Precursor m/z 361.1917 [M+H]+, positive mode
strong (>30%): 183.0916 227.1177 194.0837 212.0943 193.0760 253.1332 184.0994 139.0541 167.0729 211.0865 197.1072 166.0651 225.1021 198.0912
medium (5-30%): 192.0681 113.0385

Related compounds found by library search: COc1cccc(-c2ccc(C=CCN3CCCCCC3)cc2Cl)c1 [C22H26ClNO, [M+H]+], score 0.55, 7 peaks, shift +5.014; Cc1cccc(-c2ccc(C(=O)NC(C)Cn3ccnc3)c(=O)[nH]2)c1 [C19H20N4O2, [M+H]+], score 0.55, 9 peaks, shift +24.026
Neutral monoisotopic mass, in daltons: 360.1849
Provide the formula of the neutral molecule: C20H25FN2O3
Assign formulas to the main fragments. 253.1332 C16H17N2O+, 227.1177 C14H15N2O+, 212.0943 C13H12N2O+, 194.0837 C13H10N2+, 193.0760 C13H9N2+, 184.0994 C12H12N2+, 183.0916 C12H11N2+, 167.0729 C12H9N+
Is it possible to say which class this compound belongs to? Styrenes
Annotated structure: CNc1ccc(C=Cc2ccc(OCCOCCOCCF)nc2)cc1
Compound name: Flobetapir
Instrument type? Orbitrap ID-X, MSn scans merged into one pseudo-MS2
Collision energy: stepped or merged NCE 20/30/40/60
